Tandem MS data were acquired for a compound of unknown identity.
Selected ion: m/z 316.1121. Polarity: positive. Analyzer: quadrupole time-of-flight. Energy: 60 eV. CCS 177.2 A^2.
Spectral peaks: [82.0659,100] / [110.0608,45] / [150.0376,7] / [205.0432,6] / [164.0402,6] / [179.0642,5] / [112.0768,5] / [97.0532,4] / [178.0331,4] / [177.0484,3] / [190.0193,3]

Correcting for [M+H]+, the parent compound comes out at 316.1121 - 1.0073 = 315.1048 Da.
Searched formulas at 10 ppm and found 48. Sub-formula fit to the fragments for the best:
C11H20F2NO5P +0.3 ppm, 100%
C16H17N3O2S +2.1 ppm, 100%
C13H15F2N3O4 +5.6 ppm, 100%
Coverage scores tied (C16H17N3O2S, C13H15F2N3O4); formula set to C16H17N3O2S (+2.1 ppm, RDBE 10).
So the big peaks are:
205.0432 C10H9N2OS+, loss of C6H9NO
179.0642 C9H11N2S+, loss of C7H7NO2
164.0402 C8H8N2S+, loss of C8H10NO2
150.0376 C8H8NS+, loss of C8H10N2O2
112.0768 C6H10NO+, loss of C10H8N2OS
110.0608 C6H8NO+, loss of C10H10N2OS
97.0532 C5H7NO+, loss of C11H11N2OS
82.0659 C5H8N+, loss of C11H10N2O2S
We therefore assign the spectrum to CCc1nc(C)c(C(=O)Nc2nc3c(C)cc(C)cc3s2)o1, a compound of formula C16H17N3O2S.
